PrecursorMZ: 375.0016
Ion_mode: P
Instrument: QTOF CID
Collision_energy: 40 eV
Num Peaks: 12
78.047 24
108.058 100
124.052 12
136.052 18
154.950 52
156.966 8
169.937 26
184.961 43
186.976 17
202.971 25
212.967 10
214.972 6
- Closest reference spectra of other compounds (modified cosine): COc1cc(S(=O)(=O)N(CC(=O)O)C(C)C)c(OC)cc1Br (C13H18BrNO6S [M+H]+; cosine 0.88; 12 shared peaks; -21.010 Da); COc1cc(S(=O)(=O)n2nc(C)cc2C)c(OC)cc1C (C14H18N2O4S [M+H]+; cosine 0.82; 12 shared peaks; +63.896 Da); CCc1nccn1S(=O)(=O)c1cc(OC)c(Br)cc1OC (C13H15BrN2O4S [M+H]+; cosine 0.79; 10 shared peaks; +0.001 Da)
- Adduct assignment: [M+H]+
- Formula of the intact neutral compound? C13H15BrN2O4S
- Peak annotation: 202.971 C7H8BrO2+; 184.961 C7H6BrO+; 169.937 C6H3BrO+; 154.950 C6H4Br+; 108.058 C7H8O+
- Top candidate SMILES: COc1cc(S(=O)(=O)n2nc(C)cc2C)c(OC)cc1Br
